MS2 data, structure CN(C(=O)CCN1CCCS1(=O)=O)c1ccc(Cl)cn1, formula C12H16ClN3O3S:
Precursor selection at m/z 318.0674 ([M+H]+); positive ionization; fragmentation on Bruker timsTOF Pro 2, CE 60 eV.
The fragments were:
155.038 <4>, 143.037 <100>, 141.022 <21>, 134.027 <72>, 128.014 <93>, 111.995 <21>, 108.069 <13>, 107.061 <9>, 101.003 <23>, 80.050 <8>, 79.043 <4>, 70.066 <14>
CCS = 163.9
